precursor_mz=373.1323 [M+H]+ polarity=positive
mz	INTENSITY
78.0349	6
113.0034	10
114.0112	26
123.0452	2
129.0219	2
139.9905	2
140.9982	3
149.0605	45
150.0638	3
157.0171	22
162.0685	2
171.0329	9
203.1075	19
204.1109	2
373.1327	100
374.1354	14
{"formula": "C20H21ClN2O3", "fragments": "203.1075 C13H15O2+, 171.0329 C7H8ClN2O+, 157.0171 C6H6ClN2O+, 149.0605 C9H9O2+, 114.0112 C5H5ClN+, 78.0349 C5H4N+", "rdbe": "11", "smiles": "O=C(NCC1(c2ccc3c(c2)OCCO3)CCCC1)c1ccncc1Cl", "name": "3-chloro-N-{[1-(2,3-dihydro-1,4-benzodioxin-6-yl)cyclopentyl]methyl}pyridine-4-carboxamide", "instrument": "Bruker timsTOF Pro 2", "collision_energy": "20/40/60 eV combined", "ccs": "192.8"}
